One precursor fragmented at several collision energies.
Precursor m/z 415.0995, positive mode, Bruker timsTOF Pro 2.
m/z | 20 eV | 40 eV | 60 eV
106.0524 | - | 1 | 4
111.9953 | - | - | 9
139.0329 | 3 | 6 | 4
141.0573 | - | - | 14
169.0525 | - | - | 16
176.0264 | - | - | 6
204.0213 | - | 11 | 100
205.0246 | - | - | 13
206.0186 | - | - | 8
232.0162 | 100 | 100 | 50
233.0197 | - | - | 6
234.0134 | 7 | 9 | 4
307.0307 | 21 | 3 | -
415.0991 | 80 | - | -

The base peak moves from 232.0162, C12H7ClNO2+, at the lowest energy to 204.0213, C11H7ClNO+, at the highest.
Question: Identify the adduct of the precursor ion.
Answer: [M+H]+
Question: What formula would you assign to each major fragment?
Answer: 307.0307 C14H12ClN2O2S+; 232.0162 C12H7ClNO2+; 204.0213 C11H7ClNO+; 141.0573 C10H7N+
Question: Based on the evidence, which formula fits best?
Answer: C20H19ClN4O2S
Question: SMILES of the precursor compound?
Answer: Cn1cc(C2CSCCN2C(=O)c2ccc(Oc3ccc(Cl)cn3)cc2)cn1
